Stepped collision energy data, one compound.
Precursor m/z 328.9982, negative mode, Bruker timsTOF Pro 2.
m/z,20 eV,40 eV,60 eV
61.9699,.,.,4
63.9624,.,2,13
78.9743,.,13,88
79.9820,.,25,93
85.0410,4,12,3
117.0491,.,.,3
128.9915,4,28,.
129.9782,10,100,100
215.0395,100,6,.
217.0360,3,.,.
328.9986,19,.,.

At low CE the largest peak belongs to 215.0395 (C9H9ClFN2O-); by high CE, 129.9782 (CH2F2NO2S-) is largest.
ADDUCT: [M-H]-
FORMULA: C10H10ClF3N2O3S
SMILES: Clc1c(F)cccc1C(=O)NCCNS(=O)(=O)C(F)F
